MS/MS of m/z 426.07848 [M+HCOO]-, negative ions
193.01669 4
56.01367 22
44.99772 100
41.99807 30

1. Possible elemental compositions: C16H14ClF2N5O2 (-0.3 ppm), C11H17ClF5N5S (-2.8 ppm), C19H16ClN5S (-3.2 ppm), C12H15N9O2S2 (+3.3 ppm), C16H11N7O5 (-5.0 ppm); 73 CHNOPSFCl formulas within 5 ppm
2. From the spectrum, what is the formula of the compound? C16H14ClF2N5O2
3. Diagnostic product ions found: 41.99807 = cyanate
4. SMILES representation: Cn1cc(C(=O)NCCc2nc(-c3ccc(Cl)cc3)no2)c(C(F)F)n1
5. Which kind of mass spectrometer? Orbitrap ID-X
6. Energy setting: NCE 60%
